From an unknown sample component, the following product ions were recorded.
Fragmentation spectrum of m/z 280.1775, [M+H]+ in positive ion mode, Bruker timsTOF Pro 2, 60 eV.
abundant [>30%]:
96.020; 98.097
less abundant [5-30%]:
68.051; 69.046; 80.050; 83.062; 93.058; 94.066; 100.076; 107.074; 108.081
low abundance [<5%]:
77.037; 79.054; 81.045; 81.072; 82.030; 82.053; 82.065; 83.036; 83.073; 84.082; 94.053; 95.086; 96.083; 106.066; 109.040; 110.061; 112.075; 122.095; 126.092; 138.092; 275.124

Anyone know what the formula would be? C13H21N5O2
Tentative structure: CCC1CN(C(=O)c2c[nH]nn2)CC1N1CCOCC1
